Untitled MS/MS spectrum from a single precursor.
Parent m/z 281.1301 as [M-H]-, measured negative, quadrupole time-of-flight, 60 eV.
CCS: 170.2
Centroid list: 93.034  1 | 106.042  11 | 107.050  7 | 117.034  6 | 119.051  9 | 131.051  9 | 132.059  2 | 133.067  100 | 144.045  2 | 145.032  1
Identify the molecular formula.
C17H18N2O2
Putative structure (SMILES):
CC(NC(=O)C1COc2ccccc2C1)c1ccncc1
Identified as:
N-[1-(pyridin-4-yl)ethyl]-3,4-dihydro-2H-1-benzopyran-3-carboxamide
